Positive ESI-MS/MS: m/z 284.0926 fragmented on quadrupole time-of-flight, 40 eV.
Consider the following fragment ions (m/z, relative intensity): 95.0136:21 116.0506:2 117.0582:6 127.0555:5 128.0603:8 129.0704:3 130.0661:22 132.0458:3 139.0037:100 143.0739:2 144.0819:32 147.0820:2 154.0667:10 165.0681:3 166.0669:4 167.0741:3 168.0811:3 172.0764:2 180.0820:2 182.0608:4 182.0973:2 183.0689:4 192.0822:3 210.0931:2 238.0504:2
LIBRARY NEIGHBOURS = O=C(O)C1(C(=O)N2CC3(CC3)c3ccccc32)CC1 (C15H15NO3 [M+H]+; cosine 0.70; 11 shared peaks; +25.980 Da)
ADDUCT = [M+H]+
CANDIDATE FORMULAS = C17H9N5 (-1.7 ppm), C16H13NO4 (+3.1 ppm), C14H15F2NOS (+3.8 ppm), C10H15F2NO6 (-5.0 ppm), C11H11F2N5O2 (-9.7 ppm); 33 CHNOPSFCl formulas within 10 ppm
FORMULA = C16H13NO4
GROUPS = carboxylic acid; amide; benzene ring; furan
SMILES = O=C(O)c1ccc(C(=O)N2CC3(CC3)c3ccccc32)o1
NAME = 5-({1',2'-dihydrospiro[cyclopropane-1,3'-indol]-1'-yl}carbonyl)furan-2-carboxylic acid
